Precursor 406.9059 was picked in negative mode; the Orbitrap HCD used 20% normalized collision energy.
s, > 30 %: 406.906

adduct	[M-H]-
formula	C12H9ClN2O4S4
rdbe	9
